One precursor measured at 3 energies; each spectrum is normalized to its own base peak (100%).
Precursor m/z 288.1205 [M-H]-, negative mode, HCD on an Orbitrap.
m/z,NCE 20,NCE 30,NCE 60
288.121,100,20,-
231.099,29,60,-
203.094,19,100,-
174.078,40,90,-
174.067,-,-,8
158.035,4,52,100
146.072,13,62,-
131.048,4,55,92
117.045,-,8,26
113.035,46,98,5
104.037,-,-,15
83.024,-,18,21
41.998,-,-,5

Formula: C12H15N7O2
Smiles: c1ccc(NC(=O)CNC(=O)CN)cc1-c1nnnn1C
Name: 2-amino-N-({[3-(1-methyl-1H-1,2,3,4-tetrazol-5-yl)phenyl]carbamoyl}methyl)acetamide
